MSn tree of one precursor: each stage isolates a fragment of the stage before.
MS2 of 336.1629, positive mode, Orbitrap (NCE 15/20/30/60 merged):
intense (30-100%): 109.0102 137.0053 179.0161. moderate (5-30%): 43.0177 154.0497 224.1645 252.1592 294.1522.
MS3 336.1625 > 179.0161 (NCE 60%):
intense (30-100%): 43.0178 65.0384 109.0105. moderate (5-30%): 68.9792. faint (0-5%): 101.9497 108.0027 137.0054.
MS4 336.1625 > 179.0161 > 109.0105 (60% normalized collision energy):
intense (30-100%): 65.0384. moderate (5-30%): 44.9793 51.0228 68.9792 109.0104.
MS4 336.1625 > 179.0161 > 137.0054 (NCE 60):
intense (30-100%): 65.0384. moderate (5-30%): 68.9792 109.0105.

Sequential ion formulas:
C18H26NO3S+ -(C9H19NO)-> C9H7O2S+ -(C3H2O2)-> C6H5S+
C18H26NO3S+ -(C9H19NO)-> C9H7O2S+ -(C2H2O)-> C7H5OS+
{"adduct": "[M+H]+", "formula": "C18H25NO3S", "smiles": "CCCCC(CC)CN1C(=O)C(O)=C(C(C)=O)C1c1cccs1"}
